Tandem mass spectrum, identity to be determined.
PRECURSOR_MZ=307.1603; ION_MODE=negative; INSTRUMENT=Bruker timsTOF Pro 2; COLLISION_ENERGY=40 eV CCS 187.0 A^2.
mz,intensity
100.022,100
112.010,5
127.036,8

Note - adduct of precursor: [M-H]-. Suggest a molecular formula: C15H24N4OS. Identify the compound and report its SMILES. C1CN(CC(=C)C)CCC1NC(=O)Nc1sc(C)nc1C.
